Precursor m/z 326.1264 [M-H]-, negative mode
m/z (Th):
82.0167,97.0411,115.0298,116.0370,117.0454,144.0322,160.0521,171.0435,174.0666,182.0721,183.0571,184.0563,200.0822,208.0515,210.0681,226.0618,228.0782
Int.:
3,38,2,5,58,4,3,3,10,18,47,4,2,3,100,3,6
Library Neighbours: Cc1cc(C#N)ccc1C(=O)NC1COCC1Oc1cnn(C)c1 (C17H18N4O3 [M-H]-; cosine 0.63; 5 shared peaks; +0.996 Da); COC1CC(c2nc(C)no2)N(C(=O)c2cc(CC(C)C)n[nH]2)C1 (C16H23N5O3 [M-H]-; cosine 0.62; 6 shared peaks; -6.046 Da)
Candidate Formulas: C16H17N5O3 (+1.6 ppm), C10H22ClN5O5 (+8.3 ppm), C13H27ClNO4P (-9.0 ppm), C11H15F2N9O (-9.4 ppm); 41 CHNOPSFCl formulas within 10 ppm
Formula: C16H17N5O3
Smiles: Cn1cc(OC2CN(C(=O)c3cccc4cn[nH]c34)CC2O)cn1
Instrument: Bruker timsTOF Pro 2
Collision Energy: 40 eV
Ccs: 179.4
